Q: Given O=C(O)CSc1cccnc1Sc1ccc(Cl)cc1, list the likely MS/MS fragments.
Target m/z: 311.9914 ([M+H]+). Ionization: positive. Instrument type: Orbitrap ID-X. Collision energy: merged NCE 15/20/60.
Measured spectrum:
311.9911 999
153.9778 401
251.9705 138
217.9938 108
141.9779 89
219.9985 72
125.0152 70
217.0015 64
265.9858 52
140.9700 39
128.0164 35
199.9833 33
231.9983 31
233.0061 27
198.0373 24
157.9728 21
